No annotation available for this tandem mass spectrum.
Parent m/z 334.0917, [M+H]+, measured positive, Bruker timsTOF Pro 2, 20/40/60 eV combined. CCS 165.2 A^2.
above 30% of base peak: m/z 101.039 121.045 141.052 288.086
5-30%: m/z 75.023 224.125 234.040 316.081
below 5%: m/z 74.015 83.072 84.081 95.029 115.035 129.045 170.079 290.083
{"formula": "C14H17F2NO4S", "smiles": "S(=O)(=O)(CCc1c(F)cccc1F)N1CCCC(C(=O)O)C1"}
